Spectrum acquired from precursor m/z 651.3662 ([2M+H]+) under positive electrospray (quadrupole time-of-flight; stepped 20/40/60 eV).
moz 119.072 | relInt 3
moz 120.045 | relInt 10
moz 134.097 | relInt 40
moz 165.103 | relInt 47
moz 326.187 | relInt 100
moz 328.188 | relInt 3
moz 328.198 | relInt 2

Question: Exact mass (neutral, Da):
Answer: 325.1790
Question: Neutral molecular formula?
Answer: C19H23N3O2
Question: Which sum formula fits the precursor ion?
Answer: C38H47N6O4+
Question: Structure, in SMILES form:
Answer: CCc1ccccc1NCC(=O)Nc1ccc(C(=O)N(C)C)cc1
